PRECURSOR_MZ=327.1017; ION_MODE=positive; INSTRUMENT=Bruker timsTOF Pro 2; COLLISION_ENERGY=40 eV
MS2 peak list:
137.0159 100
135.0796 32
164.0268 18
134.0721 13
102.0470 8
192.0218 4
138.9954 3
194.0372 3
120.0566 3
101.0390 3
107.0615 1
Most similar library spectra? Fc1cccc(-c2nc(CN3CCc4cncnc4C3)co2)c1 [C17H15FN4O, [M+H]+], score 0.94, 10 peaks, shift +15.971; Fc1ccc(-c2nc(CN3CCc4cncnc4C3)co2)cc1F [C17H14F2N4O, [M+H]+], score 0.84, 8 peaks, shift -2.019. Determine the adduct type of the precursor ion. [M+H]+. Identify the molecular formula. C17H15ClN4O. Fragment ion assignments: 192.0218 C10H7ClNO+; 164.0268 C9H7ClN+; 134.0721 C7H8N3+. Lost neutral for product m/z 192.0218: C7H9N3. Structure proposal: Clc1ccc(-c2nc(CN3CCc4cncnc4C3)co2)cc1. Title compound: 2-(4-chlorophenyl)-4-({5H,6H,7H,8H-pyrido[3,4-d]pyrimidin-7-yl}methyl)-1,3-oxazole.
